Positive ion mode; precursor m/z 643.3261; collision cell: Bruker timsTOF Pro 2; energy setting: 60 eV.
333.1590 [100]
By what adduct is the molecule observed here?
[2M+Na]+
What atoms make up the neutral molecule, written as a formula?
C19H22N2O2
